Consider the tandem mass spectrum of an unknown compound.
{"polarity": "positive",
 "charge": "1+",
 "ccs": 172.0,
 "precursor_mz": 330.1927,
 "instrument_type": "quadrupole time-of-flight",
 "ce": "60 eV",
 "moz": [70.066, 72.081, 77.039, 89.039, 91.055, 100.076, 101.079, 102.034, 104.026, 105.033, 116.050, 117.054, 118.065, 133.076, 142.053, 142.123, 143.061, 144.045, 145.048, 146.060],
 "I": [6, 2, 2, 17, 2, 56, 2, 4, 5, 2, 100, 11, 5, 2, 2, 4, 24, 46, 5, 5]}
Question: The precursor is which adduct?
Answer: [M+H]+
Question: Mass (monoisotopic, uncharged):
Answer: 329.1852
Question: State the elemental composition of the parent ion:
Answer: C17H24N5O2+
Question: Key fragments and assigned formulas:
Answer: 118.065 C8H8N+, 116.050 C8H6N+, 100.076 C5H10NO+, 89.039 C7H5+, 70.066 C4H8N+
Question: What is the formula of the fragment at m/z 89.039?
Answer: C7H5+
Question: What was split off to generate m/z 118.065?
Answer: C9H16N4O2
Question: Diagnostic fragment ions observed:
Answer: 100.076 = methylene-morpholinium
Question: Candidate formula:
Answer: C17H23N5O2
Question: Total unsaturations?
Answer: 9
Question: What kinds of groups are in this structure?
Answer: amide; tertiary amine; benzene ring; morpholine
Question: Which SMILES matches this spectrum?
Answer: CC(CNC(=O)c1ccccc1-n1ccnn1)CN1CCOCC1
